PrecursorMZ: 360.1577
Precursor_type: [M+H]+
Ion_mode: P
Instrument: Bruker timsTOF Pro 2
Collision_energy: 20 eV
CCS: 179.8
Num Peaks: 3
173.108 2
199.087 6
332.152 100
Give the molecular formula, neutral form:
C19H17N7O
Ion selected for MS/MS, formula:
C19H18N7O+
Identify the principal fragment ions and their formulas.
199.087 C12H11N2O+
SMILES:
Cc1cc(C)n(-c2ccc(C(=O)Nc3ccc(-n4cnnn4)cc3)cc2)n1
So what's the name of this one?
4-(3,5-dimethyl-1H-pyrazol-1-yl)-N-[4-(1H-1,2,3,4-tetrazol-1-yl)phenyl]benzamide
